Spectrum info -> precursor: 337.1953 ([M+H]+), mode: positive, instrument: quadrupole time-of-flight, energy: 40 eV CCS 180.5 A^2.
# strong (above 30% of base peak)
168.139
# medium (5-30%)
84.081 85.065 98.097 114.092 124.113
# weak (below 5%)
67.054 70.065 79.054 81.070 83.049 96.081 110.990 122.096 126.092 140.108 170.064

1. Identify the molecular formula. C18H28N2O2S
2. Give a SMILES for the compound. CCCN(C(=O)c1cccs1)C1CCN(CC2CCCO2)CC1
